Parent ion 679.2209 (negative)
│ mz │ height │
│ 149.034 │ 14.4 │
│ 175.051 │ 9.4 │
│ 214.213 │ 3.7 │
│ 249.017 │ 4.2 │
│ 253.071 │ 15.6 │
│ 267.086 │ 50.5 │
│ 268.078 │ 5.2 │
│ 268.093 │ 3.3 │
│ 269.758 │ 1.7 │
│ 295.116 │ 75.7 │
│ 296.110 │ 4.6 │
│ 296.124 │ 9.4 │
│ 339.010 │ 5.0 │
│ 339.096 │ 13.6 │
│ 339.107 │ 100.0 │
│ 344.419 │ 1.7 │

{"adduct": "[2M-H]-", "neutral_mass": "340.1147", "formula": "C15H15F3N4O2", "fragments": "339.107 C15H14F3N4O2-, 253.071 C11H8F3N4-, 175.051 C9H7N2O2-", "smiles": "CC(C)c1nc(C=Cc2cc(C(F)(F)F)nn2C)ncc1C(=O)O", "instrument": "Bruker timsTOF Pro 2", "collision_energy": "20/40/60 eV combined", "ccs": "261.3"}
